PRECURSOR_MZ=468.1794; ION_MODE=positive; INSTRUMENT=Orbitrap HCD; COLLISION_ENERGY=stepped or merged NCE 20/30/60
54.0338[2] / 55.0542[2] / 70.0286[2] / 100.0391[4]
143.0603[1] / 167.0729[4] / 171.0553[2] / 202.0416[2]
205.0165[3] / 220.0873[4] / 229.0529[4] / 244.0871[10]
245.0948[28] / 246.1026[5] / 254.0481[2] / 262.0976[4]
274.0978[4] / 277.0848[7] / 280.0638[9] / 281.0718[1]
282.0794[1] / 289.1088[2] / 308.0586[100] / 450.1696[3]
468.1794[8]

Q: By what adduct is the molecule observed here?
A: [M+H]+
Q: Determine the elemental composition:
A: C24H26ClN5O3
Q: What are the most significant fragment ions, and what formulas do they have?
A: 308.0586 C17H11ClN3O+, 280.0638 C16H11ClN3+, 277.0848 C13H14ClN4O+, 246.1026 C16H12N3+, 244.0871 C16H10N3+
Q: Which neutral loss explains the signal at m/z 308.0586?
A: C7H16N2O2
Q: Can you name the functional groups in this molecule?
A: amide, aniline nitrogen, benzene ring, pyrimidine, aryl chloride
Q: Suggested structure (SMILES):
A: O=C(CCCCCCNC(=O)c1cnc(N(c2ccccc2)c2ccccc2Cl)nc1)NO
Q: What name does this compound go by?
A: Citarinostat
